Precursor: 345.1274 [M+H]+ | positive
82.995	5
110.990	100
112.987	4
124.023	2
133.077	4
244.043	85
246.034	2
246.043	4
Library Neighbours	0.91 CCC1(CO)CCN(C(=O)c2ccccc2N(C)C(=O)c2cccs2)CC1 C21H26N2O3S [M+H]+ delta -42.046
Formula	C18H20N2O3S
Precursor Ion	C18H21N2O3S+
Rdbe	10
Smiles	C1COCCC1NC(=O)c1ccccc1N(C)C(=O)c1cccs1
Instrument	Bruker timsTOF Pro 2
Collision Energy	stepped 20/40/60 eV
Ccs	181.9
